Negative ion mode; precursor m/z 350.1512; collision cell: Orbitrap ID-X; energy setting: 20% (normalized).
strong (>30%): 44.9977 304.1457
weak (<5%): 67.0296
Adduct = [M+HCOO]-
Formula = C19H19N3O
Precursor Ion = C20H20N3O3-
Fragments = 304.1457 C19H18N3O-, 67.0296 C3H3N2-
Neutral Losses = CH2O2 (formic acid from the adduct) to 304.1457
Smiles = O=C(NCCCn1ccnc1)c1ccc(-c2ccccc2)cc1
Name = N-[3-(1H-imidazol-1-yl)propyl][1,1'-biphenyl]-4-carboxamide
